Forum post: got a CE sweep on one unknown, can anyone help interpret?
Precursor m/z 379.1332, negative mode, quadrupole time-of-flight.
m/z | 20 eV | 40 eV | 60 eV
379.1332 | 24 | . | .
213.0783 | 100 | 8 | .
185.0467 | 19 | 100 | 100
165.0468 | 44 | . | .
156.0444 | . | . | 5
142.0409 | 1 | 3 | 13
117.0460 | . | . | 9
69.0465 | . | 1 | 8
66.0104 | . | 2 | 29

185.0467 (C9H5N4O-) becomes the base peak at high energy, while 213.0783 (C11H9N4O-) holds that role at low energy.
Question: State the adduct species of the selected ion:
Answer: [M-H]-
Question: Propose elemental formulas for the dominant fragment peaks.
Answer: 213.0783 C11H9N4O-; 185.0467 C9H5N4O-; 165.0468 C8H6FN2O-
Question: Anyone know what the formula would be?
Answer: C19H17FN6O2
Question: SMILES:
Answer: CCn1c(=O)c2ccccc2n2c(CNc3ccc(C(N)=O)c(F)c3)nnc12
